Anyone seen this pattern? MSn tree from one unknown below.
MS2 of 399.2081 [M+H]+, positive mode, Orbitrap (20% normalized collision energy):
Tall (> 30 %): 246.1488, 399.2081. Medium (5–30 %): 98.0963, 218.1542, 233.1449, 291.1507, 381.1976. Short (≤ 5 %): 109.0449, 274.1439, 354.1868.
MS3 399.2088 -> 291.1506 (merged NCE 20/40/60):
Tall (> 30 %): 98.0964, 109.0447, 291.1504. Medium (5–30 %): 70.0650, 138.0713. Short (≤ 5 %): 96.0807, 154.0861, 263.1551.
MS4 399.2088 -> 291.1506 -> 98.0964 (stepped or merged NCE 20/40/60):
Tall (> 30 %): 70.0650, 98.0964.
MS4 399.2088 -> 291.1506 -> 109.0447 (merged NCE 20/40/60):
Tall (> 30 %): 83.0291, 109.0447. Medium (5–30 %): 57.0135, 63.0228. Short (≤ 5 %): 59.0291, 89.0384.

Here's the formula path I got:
C23H28FN2O3+ -(C7H8O)-> C16H20FN2O2+ -(C10H8FNO2)-> C6H12N+
C23H28FN2O3+ -(C7H8O)-> C16H20FN2O2+ -(C9H14N2O2)-> C7H6F+
Q: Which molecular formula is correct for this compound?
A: C23H27FN2O3
Q: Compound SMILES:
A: Cc1cccc(OCC(=O)N2CCCC(C)(C(=O)NCc3cccc(F)c3)C2)c1
Q: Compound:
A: N-[(3-FLUOROPHENYL)METHYL]-3-METHYL-1-[2-(3-METHYLPHENOXY)ACETYL]PIPERIDINE-3-CARBOXAMIDE
